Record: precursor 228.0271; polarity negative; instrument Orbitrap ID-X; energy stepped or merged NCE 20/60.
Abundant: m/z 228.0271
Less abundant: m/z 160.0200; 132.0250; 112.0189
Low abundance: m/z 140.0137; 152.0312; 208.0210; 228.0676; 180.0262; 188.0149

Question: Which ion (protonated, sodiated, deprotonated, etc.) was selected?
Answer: [M-H]-
Question: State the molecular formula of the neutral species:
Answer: C10H6F3NO2
Question: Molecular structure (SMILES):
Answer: Nc1ccc2c(C(F)(F)F)cc(=O)oc2c1
